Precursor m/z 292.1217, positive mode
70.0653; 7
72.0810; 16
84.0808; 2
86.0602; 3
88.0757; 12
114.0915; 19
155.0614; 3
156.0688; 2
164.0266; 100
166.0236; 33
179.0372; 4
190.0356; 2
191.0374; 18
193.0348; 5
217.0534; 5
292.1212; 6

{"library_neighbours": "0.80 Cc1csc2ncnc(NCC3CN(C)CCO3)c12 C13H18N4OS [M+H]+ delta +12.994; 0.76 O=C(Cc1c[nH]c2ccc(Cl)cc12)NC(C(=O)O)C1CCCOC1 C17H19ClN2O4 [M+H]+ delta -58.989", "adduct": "[M+H]+", "formula": "C15H18ClN3O", "smiles": "CN1CCOC(CNc2ccnc3c(Cl)cccc23)C1", "name": "8-chloro-N-[(4-methylmorpholin-2-yl)methyl]quinolin-4-amine", "instrument": "Bruker timsTOF Pro 2", "collision_energy": "40 eV", "ccs": "166.0"}
